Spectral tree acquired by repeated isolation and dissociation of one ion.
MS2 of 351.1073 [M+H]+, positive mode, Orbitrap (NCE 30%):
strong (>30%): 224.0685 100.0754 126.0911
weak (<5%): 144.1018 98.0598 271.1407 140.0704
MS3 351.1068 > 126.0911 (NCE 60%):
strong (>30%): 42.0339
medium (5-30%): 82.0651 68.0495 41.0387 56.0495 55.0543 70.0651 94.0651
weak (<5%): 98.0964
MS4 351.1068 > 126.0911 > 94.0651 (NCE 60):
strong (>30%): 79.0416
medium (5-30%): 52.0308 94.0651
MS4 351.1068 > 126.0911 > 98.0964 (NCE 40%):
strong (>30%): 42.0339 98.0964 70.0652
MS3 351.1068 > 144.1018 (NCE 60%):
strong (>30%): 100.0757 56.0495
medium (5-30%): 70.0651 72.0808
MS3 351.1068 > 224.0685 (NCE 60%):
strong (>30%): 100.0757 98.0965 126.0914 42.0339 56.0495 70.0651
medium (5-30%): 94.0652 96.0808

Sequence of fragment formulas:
C11H20N4O7P+ -(C4H8N3O6P)-> C7H12NO+ -(CH4O)-> C6H8N+
C11H20N4O7P+ -(C4H8N3O6P)-> C7H12NO+ -(CO)-> C6H12N+
C11H20N4O7P+ -(C4H6N3O5P)-> C7H14NO2+
C11H20N4O7P+ -(C4H5N3O2)-> C7H15NO5P+
formula	C11H19N4O7P
name	Dextrorotation nimorazole phosphate ester
smiles	Cc1ncc([N+](=O)[O-])n1CC(CN1CCOCC1)OP(=O)(O)O
